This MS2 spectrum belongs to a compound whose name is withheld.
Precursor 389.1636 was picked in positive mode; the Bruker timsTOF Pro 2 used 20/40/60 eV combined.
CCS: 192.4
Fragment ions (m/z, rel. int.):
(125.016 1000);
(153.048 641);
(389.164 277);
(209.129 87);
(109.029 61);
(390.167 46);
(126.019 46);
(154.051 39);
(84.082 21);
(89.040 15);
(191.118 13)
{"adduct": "[M+H]+", "formula": "C21H25ClN2O3", "name": "N-{1-[2-(2-chlorophenyl)-2-methylpropanoyl]piperidin-4-yl}-2-methylfuran-3-carboxamide", "smiles": "Cc1occc1C(=O)NC1CCN(C(=O)C(C)(C)c2ccccc2Cl)CC1"}
